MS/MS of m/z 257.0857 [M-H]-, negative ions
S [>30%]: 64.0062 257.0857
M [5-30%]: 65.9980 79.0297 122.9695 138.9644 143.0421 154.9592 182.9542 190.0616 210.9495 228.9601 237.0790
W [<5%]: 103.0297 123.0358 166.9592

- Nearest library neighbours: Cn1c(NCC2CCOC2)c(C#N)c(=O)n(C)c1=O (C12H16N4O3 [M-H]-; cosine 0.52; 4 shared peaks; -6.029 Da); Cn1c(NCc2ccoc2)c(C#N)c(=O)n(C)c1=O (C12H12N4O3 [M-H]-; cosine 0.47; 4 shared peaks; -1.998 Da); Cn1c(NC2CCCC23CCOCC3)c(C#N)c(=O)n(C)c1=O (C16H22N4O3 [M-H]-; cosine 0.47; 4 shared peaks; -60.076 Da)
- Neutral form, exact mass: 258.0928
- Write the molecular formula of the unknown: C10H12F2N4O2
- Which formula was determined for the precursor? C10H11F2N4O2-
- Major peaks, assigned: 237.0790 C10H10FN4O2-, 190.0616 C9H8N3O2-
- Name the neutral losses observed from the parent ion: FH (hydrogen fluoride) to 237.0790
- What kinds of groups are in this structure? nitrile, pyrimidine
- Annotated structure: Cn1c(NCC(C)(F)F)c(C#N)c(=O)n(C)c1=O
- Instrument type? Orbitrap ID-X
- Energy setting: NCE 20/45/60 merged
